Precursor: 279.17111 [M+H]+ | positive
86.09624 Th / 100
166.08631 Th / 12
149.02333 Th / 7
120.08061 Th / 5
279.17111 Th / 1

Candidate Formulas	C8H22N8OS (+0.4 ppm), C12H23FN2O4 (-1.3 ppm), C15H22N2O3 (+2.8 ppm), C13H27O4P (-3.1 ppm), C14H27ClO3 (-3.7 ppm); 6 CHNOPSFCl formulas within 5 ppm
Formula	C15H22N2O3
Diagnostic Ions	120.08061 = phenylalanine immonium, 86.09624 = leucine/isoleucine immonium
Smiles	CC(C)CC(N)C(=O)NC(Cc1ccccc1)C(=O)O
Name	H-leu-phe-oh
Instrument	Orbitrap ID-X
Collision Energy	NCE 20
